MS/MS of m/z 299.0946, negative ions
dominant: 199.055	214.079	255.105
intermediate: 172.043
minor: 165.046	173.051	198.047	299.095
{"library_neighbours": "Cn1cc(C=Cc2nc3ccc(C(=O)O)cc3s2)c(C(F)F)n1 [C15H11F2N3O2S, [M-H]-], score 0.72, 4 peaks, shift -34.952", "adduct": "[M-H]-", "candidate_formulas": "C15H13FN4O2 (-1.3 ppm), C9H19Cl2FN6 (-4.5 ppm), C8H18F2N6S2 (+5.4 ppm), C11H21FO6S (-8.0 ppm); 42 CHNOPSFCl formulas within 10 ppm", "formula": "C15H13FN4O2", "precursor_ion": "C15H12FN4O2-", "fragments": "255.105 C14H12FN4-", "neutral_losses": "CO2 (carbon dioxide) to 255.105", "rdbe": "11", "groups": "carboxylic acid, benzene ring, pyrazole, aryl fluoride", "smiles": "Cc1nn(C)cc1-c1nn(-c2ccc(F)cc2)cc1C(=O)O", "instrument": "Bruker timsTOF Pro 2", "collision_energy": "stepped 20/40/60 eV", "ccs": "191.9"}
